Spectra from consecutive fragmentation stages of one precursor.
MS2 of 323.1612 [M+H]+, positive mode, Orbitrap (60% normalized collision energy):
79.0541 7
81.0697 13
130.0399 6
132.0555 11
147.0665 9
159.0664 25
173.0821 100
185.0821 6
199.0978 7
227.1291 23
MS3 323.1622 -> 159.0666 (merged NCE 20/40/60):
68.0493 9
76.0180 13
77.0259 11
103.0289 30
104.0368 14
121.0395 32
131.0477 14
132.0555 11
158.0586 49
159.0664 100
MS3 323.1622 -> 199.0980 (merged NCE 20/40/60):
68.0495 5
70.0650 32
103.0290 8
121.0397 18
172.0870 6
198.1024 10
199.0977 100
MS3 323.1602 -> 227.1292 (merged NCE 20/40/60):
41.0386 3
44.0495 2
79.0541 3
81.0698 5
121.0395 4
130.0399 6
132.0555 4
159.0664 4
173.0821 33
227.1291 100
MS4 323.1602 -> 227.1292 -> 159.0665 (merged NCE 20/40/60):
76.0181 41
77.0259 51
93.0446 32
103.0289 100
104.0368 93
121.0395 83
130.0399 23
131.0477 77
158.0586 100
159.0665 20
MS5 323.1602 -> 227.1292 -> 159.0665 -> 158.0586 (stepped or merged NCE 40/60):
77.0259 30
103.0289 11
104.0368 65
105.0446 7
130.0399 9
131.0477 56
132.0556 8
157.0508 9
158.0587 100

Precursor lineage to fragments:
C17H19N6O+ -(C9H12N2O)-> C8H7N4+
C17H19N6O+ -(C6H8N2O)-> C11H11N4+
C17H19N6O+ -(C4H4N2O)-> C13H15N4+ -(C5H8)-> C8H7N4+ -(H)-> C8H6N4+
1. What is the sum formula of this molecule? C17H18N6O
2. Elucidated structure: c1cnc(OCC2CCCN(c3ncnc4ncccc34)C2)nc1
